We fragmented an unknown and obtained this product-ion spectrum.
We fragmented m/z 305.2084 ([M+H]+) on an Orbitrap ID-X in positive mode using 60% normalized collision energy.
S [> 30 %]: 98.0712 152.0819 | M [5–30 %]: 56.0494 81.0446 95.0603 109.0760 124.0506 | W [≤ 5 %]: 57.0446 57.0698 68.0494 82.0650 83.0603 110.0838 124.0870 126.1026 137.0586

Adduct [M+H]+ -> M = 305.2084 - 1.0073 = 304.2011 Da
A 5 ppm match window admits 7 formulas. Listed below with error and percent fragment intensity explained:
C15H24N6O -0.1 ppm, 100%
C15H32N2S2 +1.4 ppm, 13%
C12H25FN6O2 -3.9 ppm, 72%
C14H28N2O5 +4.3 ppm, 13%
Fragment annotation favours C15H24N6O, with a -0.1 ppm error and RDBE of 7.
Given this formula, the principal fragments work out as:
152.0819 C7H10N3O+, loss of C8H15N3
126.1026 C6H12N3+, loss of C9H13N3O
124.0506 C5H6N3O+, loss of C10H19N3
109.0760 C6H9N2+, loss of C9H16N4O
98.0712 C4H8N3+, loss of C11H17N3O
95.0603 C5H7N2+, loss of C10H18N4O
83.0603 C4H7N2+, loss of C11H18N4O
81.0446 C4H5N2+, loss of C11H20N4O
Bond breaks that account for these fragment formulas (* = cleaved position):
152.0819 *C(=O)Nc1c(C)nn(C)c1C
126.1026 *Nc1c(C)nn(C)c1C
124.0506 *C(=O)Nc1cc(C)n(*)n1
109.0760 *c1c(C)nn(C)c1C
ID: CCC(C)n1nc(NC(=O)Nc2c(C)nn(C)c2C)cc1C  FORMULA: C15H24N6O
